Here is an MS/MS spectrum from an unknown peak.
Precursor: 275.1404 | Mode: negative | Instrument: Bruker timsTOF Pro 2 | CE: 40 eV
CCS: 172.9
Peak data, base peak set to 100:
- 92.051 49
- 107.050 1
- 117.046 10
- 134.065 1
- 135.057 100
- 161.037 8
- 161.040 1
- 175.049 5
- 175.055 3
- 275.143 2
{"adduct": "[M-H]-", "formula": "C15H20N2O3", "smiles": "C(=O)(CCC1CCCCO1)Nc1ccc(C(N)=O)cc1"}
